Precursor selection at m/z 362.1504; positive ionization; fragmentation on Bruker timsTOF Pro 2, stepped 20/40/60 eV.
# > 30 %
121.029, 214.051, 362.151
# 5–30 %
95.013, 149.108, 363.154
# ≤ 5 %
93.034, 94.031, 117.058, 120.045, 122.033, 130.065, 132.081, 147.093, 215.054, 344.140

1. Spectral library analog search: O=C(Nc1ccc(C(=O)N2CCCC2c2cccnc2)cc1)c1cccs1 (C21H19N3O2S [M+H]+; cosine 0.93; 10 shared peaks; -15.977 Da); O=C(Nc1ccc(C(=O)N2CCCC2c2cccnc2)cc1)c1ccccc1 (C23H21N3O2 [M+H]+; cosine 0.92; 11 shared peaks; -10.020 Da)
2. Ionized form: [M+H]+
3. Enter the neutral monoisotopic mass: 361.1426
4. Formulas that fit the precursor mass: C13H21ClFN7O2 (+0.5 ppm), C16H22F3N3OS (-1.2 ppm), C21H19N3O3 (+1.3 ppm), C11H25F2N5O2S2 (+3.7 ppm), C11H20ClF4N7 (+7.3 ppm); 81 CHNOPSFCl formulas within 10 ppm
5. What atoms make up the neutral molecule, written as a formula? C21H19N3O3
6. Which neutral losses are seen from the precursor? H2O (water) to 344.140
7. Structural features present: amide; benzene ring; pyridine; pyrrolidine; furan
8. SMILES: O=C(Nc1ccc(C(=O)N2CCCC2c2cccnc2)cc1)c1ccco1
